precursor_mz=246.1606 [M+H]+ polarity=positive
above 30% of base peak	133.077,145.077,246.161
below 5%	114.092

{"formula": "C14H19N3O", "precursor_ion": "C14H20N3O+", "fragments": "145.077 C9H9N2+, 133.077 C8H9N2+", "rdbe": "7", "groups": "secondary amine, benzene ring, imidazole", "smiles": "Cn1c(CNC2CCOCC2)nc2ccccc21", "instrument": "Bruker timsTOF Pro 2", "collision_energy": "20 eV", "ccs": "159.0"}
